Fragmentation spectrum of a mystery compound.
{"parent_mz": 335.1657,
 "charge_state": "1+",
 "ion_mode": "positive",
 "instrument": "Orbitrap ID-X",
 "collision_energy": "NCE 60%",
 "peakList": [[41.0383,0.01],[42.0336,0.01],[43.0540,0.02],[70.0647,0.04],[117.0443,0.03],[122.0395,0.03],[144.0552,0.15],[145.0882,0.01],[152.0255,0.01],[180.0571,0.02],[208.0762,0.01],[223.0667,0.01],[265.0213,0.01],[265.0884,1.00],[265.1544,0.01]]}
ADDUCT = [M+H]+
FORMULA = C20H19FN4
SMILES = CCCCCn1c(-c2ccc(F)cc2)nc2nc3ccccc3nc21
